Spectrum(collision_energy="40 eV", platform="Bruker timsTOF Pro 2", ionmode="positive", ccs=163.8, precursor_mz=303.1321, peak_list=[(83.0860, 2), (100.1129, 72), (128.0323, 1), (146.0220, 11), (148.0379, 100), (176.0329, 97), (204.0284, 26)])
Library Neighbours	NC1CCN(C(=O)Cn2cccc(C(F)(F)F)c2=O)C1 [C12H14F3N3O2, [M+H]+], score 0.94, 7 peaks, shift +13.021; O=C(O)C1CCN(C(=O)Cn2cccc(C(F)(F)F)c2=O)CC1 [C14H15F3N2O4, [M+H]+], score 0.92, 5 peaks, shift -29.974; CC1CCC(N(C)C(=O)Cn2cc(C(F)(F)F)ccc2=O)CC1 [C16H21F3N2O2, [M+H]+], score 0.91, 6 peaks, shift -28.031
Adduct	[M+H]+
Candidate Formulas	C14H17F3N2O2 (+2.0 ppm), C12H14N8O2 (+2.8 ppm), C8H19FN4O7 (+3.5 ppm), C13H22ClF3O2 (-4.0 ppm); 38 CHNOPSFCl formulas within 10 ppm
Formula	C14H17F3N2O2
Rdbe	6
Groups	amide, pyridine, piperidine, trifluoromethyl
Smiles	CC1CCCN(C(=O)Cn2cc(C(F)(F)F)ccc2=O)C1
Name	1-[2-(3-methylpiperidin-1-yl)-2-oxoethyl]-5-(trifluoromethyl)-1,2-dihydropyridin-2-one
